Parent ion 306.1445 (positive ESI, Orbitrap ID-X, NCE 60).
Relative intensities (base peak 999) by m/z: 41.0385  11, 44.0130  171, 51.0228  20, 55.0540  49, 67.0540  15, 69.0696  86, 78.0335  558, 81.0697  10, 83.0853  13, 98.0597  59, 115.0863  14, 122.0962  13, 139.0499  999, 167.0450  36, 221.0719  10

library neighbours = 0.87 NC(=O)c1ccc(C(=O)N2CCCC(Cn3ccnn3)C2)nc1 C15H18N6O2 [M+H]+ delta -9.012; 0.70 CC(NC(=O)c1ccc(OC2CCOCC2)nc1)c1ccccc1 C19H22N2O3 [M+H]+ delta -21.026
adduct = [M+H]+
neutral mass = 305.1376
candidate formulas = C15H19N3O4 (-1.1 ppm), C11H23F3NO3P (+1.5 ppm), C15H25ClFNS (-2.6 ppm), C10H19F4N3O3 (+3.2 ppm), C10H22F3N3O2S (-4.1 ppm); 14 CHNOPSFCl formulas within 5 ppm
formula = C15H19N3O4
precursor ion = C15H20N3O4+
smiles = NC(=O)c1ccc(C(=O)N2CCC(CCC(=O)O)CC2)nc1
